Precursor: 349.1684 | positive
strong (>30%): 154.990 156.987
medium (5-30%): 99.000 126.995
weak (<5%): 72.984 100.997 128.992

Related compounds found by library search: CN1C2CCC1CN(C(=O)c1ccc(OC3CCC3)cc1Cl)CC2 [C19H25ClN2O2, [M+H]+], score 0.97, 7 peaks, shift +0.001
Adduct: [M+H]+
Molecular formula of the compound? C19H25ClN2O2
Formula, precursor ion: C19H26ClN2O2+
Proposed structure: O=C(NCC1CCN(C2CC2)C1)c1ccc(OC2CCC2)cc1Cl
Instrument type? Bruker timsTOF Pro 2
Which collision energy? 60 eV
Collision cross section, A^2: 188.2
